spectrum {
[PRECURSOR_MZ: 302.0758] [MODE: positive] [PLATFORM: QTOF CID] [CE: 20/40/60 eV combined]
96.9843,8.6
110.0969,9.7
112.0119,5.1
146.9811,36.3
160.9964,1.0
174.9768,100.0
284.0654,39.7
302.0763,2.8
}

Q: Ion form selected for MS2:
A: [M+H]+
Q: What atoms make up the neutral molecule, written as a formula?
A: C14H14ClF2NO2
Q: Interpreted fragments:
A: 284.0654 C14H13ClF2NO+, 174.9768 C7H2ClF2O+, 146.9811 C6H2ClF2+, 112.0119 C6H2F2+, 110.0969 C7H12N+
Q: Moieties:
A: amide; alcohol; benzene ring; piperidine; aryl fluoride; aryl chloride
Q: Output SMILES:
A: O=C(c1cc(F)c(Cl)cc1F)N1CCCC2CC21CO
